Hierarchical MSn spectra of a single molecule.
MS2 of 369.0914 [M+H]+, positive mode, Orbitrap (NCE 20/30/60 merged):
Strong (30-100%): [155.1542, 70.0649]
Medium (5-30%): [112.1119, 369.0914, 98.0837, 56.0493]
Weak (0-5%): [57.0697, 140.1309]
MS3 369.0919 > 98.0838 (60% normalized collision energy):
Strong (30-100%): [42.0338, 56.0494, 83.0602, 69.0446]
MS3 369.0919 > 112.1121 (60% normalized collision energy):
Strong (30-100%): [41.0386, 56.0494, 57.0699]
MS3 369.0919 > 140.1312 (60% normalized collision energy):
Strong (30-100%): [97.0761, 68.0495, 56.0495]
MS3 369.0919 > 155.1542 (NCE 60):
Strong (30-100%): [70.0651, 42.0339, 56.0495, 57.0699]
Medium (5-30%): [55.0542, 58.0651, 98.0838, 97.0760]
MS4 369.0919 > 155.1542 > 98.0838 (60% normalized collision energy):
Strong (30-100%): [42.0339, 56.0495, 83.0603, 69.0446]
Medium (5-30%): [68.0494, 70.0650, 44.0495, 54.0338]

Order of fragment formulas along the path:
C15H22BrN4O2+ -(C10H12BrN2O2)-> C5H10N2+
C15H22BrN4O2+ -(C8H8BrN3O2)-> C7H14N+
C15H22BrN4O2+ -(C7H6BrN2O2)-> C8H16N2+
C15H22BrN4O2+ -(C6H3BrN2O2)-> C9H19N2+ -(C4H9)-> C5H10N2+
{"formula": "C15H21BrN4O2", "smiles": "CC(C)CN1CCN(Cc2nnc(-c3ccc(Br)o3)o2)CC1"}
